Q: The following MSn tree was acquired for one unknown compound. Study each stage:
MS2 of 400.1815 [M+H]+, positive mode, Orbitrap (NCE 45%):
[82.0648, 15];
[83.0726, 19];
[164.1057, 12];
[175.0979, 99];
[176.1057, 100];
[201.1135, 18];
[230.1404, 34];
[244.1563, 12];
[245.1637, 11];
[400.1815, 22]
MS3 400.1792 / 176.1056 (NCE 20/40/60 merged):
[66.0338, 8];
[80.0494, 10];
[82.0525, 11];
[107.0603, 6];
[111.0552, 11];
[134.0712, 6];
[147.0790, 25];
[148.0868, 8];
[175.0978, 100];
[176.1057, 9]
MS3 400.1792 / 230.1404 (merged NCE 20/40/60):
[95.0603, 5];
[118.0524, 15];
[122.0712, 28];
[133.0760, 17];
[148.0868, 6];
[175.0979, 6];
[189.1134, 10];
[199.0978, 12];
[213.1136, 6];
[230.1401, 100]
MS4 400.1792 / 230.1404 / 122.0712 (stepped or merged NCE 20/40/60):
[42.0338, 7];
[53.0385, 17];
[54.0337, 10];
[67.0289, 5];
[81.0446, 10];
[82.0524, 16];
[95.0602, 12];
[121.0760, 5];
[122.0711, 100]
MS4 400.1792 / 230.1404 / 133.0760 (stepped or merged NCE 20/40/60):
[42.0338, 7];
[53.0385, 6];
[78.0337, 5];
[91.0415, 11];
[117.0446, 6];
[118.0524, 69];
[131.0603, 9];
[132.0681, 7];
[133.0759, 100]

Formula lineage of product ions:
C20H26N5O2S+, minus C11H14NO2S gives C9H12N4+
C20H26N5O2S+, minus C8H10O2S gives C12H16N5+
Q: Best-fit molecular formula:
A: C20H25N5O2S
Q: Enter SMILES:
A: Cc1cc(N2CCC(N(C)S(=O)(=O)Cc3ccccc3)C2)n2nc(C)cc2n1
